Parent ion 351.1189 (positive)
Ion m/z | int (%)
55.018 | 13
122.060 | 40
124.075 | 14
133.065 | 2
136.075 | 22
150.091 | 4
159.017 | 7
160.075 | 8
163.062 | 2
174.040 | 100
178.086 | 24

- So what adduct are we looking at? [M+H]+
- what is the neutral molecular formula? C17H22N2O2S2
- Peak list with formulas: 178.086 C10H12NO2+; 174.040 C7H12NS2+; 136.075 C8H10NO+; 124.075 C7H10NO+; 122.060 C7H8NO+
- How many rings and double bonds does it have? 8
- Annotated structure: CC(C)(C)c1csc(SCCC(=O)Nc2ccc(OC)cc2)n1
- Instrument: Orbitrap ID-X
- Collision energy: NCE 60
